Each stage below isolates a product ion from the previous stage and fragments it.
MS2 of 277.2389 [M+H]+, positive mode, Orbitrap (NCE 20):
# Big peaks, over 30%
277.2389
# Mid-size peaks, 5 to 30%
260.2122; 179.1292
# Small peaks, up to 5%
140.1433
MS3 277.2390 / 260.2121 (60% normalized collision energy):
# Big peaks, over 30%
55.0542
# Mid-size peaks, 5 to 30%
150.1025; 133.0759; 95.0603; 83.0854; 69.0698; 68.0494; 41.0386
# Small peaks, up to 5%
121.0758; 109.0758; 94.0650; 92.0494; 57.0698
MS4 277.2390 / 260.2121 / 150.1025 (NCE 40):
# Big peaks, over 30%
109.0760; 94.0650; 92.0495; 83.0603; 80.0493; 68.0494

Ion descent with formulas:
C16H29N4+, minus H3N gives C16H26N3+, minus C8H14 gives C8H12N3+
1. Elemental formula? C16H28N4
2. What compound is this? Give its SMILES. Cn1cc(C2CN(CCC(C)(C)C3CC3)CC2N)cn1
